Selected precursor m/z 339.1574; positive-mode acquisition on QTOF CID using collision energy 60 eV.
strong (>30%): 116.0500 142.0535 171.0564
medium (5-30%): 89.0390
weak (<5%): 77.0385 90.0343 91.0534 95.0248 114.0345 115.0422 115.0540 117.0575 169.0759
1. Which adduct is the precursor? [M+H]+
2. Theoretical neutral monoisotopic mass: 338.1491
3. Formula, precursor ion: C17H19N6O2+
4. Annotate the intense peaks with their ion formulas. 171.0564 C10H7N2O+; 142.0535 C9H6N2+
5. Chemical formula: C17H18N6O2
6. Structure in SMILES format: COC1CC(c2ncn[nH]2)N(C(=O)c2ccn(-c3ccccc3)n2)C1
